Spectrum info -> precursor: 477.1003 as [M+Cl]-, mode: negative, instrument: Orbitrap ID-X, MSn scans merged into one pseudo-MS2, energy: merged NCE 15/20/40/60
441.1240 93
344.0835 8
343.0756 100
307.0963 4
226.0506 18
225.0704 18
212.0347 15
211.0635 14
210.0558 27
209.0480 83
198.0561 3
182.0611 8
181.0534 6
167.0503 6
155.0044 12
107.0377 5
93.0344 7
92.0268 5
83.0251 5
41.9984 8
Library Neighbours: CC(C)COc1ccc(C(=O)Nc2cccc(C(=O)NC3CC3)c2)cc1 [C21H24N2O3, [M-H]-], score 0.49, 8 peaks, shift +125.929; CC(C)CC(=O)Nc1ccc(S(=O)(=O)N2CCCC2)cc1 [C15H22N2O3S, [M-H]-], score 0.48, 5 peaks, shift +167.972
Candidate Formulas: C12H26Cl2F2N6O5 (-0.2 ppm), C21H22N4O5S (-0.4 ppm), C22H23F4O3P (-2.7 ppm), C12H21F3N10OS2 (+3.5 ppm); 137 CHNOPSFCl formulas within 5 ppm
Formula: C21H22N4O5S
Precursor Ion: C21H22ClN4O5S-
Fragments: 441.1240 C21H21N4O5S-, 225.0704 C10H13N2O2S-, 210.0558 C13H8NO2-, 182.0611 C12H8NO-, 41.9984 CNO-
Neutral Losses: ClH (hydrogen chloride) to 441.1240
Smiles: Cc1nc(COc2ccc(C(=O)Nc3ccc(S(=O)(=O)N(C)C4CC4)cc3)cc2)no1
